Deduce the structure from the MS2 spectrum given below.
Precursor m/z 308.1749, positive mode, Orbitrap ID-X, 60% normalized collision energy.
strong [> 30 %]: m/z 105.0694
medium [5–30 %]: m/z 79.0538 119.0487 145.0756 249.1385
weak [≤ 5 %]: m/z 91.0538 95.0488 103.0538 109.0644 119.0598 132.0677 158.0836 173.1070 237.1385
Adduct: [M+H]+
Formula: C19H21N3O
Smiles: CC(=O)NCCc1nc2ccccc2n1CCc1ccccc1
